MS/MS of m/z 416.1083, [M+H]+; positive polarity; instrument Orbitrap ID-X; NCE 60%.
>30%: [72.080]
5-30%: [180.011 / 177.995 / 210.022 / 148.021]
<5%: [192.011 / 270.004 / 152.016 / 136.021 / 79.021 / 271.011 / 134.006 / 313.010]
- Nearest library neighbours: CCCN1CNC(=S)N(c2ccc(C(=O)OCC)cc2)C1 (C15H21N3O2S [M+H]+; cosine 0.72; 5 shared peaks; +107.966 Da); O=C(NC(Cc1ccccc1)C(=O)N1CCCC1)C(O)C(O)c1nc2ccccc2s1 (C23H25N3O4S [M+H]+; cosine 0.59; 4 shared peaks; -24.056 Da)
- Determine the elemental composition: C20H21N3O3S2
- MS2 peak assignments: 180.011 C8H6NO2S+; 177.995 C8H4NO2S+; 72.080 C4H10N+
- Structural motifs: ester; amide; methoxy; tertiary amine; benzene ring; thiophene; thiazole
- Annotation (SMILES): COC(=O)c1c(NC(=O)c2nc3ccccc3s2)sc2c1CCN(C(C)C)C2
